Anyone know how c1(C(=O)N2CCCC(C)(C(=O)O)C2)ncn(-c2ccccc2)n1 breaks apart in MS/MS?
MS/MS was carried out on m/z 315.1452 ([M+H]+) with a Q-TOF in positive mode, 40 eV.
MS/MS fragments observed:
high (>30%): 172.0513
mid (5-30%): 190.0619 269.1398
low (<5%): 96.0813 97.0886 117.0454
